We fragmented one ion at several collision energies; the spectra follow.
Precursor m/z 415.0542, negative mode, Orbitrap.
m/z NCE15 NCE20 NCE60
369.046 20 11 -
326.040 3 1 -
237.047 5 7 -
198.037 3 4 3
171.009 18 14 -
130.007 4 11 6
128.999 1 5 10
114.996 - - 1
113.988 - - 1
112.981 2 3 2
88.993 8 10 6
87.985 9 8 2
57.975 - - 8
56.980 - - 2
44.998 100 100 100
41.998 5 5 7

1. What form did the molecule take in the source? [M+HCOO]-
2. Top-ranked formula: C17H14N4O2S2
3. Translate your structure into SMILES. NC(=O)CSc1nnc(CN2c3ccccc3Sc3ccccc32)o1
